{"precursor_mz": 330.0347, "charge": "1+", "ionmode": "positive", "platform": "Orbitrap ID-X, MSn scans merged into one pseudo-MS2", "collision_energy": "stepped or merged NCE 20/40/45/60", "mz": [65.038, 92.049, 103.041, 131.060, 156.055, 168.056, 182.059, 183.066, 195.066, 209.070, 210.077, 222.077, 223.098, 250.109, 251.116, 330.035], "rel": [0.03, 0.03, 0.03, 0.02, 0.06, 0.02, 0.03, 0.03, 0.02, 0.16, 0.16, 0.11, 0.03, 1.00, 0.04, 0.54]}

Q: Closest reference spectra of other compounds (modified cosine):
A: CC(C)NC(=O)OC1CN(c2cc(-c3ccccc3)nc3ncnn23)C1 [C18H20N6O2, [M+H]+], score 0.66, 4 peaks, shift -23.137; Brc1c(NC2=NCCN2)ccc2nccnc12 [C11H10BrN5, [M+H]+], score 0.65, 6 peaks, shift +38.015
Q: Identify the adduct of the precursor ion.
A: [M+H]+
Q: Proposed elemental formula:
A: C14H12BrN5
Q: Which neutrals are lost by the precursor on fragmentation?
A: Br (a bromine radical) to 251.116, BrH (hydrogen bromide) to 250.109
Q: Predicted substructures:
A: aniline nitrogen, benzene ring, imidazole, pyrimidine, aryl bromide
Q: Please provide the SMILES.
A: Brc1ccccc1Nc1ncnc2c1ncn2C1CC1
